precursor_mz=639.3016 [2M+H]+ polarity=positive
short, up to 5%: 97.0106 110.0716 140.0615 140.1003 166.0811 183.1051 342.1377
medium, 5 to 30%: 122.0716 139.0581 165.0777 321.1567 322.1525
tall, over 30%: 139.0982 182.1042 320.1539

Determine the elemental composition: C15H21N5OS
Which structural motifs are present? urea; thiophene
Propose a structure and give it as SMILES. CC(C)C(NC(=O)NCc1nnc2n1CCC2)c1cccs1
Substance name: 1-[2-methyl-1-(thiophen-2-yl)propyl]-3-({5H,6H,7H-pyrrolo[2,1-c][1,2,4]triazol-3-yl}methyl)urea
Instrument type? Bruker timsTOF Pro 2
CE: 20/40/60 eV combined
Collision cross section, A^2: 243.7
